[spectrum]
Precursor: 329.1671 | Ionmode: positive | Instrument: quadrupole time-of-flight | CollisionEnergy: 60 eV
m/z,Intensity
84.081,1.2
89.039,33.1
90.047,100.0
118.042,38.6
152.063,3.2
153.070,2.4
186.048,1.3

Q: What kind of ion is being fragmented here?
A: [M+H]+
Q: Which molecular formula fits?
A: C19H21FN2O2
Q: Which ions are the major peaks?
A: 90.047 C7H6+; 89.039 C7H5+
Q: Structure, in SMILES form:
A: NC1CCCN(C(=O)c2cccc(COc3cccc(F)c3)c2)C1
Q: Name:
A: 1-{3-[(3-fluorophenoxy)methyl]benzoyl}piperidin-3-amine
